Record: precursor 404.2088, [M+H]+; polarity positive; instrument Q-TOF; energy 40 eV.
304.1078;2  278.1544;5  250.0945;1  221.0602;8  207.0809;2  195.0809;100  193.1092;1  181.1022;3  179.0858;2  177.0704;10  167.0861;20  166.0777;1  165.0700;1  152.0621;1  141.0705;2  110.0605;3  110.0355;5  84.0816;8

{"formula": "C23H25N5O2", "diagnostic_ions": "84.0816 = tetrahydropyridinium (piperidine type)", "smiles": "NC(=O)c1ncn(C2CCN(C(=O)C3CC3c3ccc4ccccc4c3)CC2)c1N"}
